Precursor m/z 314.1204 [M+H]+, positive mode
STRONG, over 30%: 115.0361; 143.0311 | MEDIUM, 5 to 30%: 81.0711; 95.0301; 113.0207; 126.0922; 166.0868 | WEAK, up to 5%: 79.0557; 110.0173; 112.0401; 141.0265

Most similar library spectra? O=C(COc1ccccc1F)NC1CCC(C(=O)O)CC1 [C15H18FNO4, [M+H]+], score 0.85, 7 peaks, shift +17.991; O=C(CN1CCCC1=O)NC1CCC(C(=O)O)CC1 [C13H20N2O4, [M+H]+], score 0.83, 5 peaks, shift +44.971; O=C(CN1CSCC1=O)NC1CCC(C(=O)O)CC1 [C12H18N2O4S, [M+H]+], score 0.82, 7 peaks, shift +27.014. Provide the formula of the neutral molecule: C15H17F2NO4. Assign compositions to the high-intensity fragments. 143.0311 C7H5F2O+, 126.0922 C7H12NO+, 115.0361 C6H5F2+. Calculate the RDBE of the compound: 7. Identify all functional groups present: carboxylic acid; amide; benzene ring; aryl fluoride. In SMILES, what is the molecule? O=C(COc1ccc(F)cc1F)NC1CCC(C(=O)O)CC1. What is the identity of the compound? 4-[2-(2,4-difluorophenoxy)acetamido]cyclohexane-1-carboxylic acid. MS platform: Bruker timsTOF Pro 2. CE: 40 eV. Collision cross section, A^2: 169.4.
